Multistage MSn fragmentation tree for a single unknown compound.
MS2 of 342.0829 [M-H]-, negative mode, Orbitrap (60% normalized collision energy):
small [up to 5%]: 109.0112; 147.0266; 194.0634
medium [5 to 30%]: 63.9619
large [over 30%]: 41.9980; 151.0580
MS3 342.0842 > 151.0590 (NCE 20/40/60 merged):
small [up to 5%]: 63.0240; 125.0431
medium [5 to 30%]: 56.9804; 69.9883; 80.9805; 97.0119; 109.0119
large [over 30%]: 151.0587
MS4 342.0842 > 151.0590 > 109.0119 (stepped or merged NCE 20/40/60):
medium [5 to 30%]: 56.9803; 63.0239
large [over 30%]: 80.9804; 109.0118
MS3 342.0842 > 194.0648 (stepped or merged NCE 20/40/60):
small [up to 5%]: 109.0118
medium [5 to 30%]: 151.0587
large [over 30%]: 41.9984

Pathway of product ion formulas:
C15H20NO4S2- -(C6H9NO4S)-> C9H11S- -(C3H6)-> C6H5S-
C15H20NO4S2- -(C5H8O3S)-> C10H12NOS-
From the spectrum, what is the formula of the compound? C15H21NO4S2. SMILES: CC1CCc2sc(C(=O)NS(=O)(=O)CC3CCCO3)cc2C1.
